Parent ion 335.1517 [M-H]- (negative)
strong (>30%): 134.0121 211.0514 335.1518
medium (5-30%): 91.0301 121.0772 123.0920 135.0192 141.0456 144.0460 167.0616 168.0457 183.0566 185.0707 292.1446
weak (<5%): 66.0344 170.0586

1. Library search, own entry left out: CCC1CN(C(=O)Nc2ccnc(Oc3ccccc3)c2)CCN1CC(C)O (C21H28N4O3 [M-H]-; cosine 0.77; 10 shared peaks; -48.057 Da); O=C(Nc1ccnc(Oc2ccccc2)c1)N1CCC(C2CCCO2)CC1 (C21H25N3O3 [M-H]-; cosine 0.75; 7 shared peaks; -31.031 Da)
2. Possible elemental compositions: C16H29FO2S2 (-1.0 ppm), C19H20N4O2 (+1.0 ppm), C14H26FN2O4P (-7.3 ppm), C7H17F5N10 (+9.5 ppm); 45 CHNOPSFCl formulas within 10 ppm
3. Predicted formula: C19H20N4O2
4. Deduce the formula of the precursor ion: C19H19N4O2-
5. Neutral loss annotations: CHNO (isocyanic acid) to 292.1446
6. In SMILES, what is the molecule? N#CCC1CCN(C(=O)Nc2ccnc(Oc3ccccc3)c2)CC1
7. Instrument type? Bruker timsTOF Pro 2
8. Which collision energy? 40 eV
9. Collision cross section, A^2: 202.2
